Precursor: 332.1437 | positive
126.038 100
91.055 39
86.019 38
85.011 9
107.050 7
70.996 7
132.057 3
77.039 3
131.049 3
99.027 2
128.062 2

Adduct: [M+H]+
Neutral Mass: 331.1354
Formula: C17H21N3O2S
Fragments: 126.038 C6H8NS+; 107.050 C7H7O+; 91.055 C7H7+
Diagnostic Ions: 91.055 = benzyl/tropylium; 77.039 = phenyl
Smiles: C=CCOc1ccccc1CNC(=O)NCc1nc(C)c(C)s1
Instrument: Bruker timsTOF Pro 2
Collision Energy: 60 eV
Ccs: 177.9
